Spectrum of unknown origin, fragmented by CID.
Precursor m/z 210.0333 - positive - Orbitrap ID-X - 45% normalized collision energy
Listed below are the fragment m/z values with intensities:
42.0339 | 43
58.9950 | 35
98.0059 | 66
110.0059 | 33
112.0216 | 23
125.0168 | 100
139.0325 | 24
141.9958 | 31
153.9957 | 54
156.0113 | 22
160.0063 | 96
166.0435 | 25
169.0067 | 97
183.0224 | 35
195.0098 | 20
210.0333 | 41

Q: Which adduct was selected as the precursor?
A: [M+H]+
Q: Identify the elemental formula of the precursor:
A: C8H8N3O2S+
Q: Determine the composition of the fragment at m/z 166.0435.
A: C7H8N3S+
Q: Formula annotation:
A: C8H7N3O2S
Q: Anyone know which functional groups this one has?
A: carboxylic acid, pyrazole, thiazole
Q: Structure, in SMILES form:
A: Cn1cc(-c2ncc(C(=O)O)s2)cn1
